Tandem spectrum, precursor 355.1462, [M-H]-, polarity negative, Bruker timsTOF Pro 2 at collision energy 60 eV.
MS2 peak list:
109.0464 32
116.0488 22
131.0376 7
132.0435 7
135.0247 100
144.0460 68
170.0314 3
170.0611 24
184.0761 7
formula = C20H21FN2O3
smiles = O=C(O)c1ccc(CN2CCN(C(=O)Cc3ccccc3F)CC2)cc1
name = 4-({4-[2-(2-fluorophenyl)acetyl]piperazin-1-yl}methyl)benzoic acid
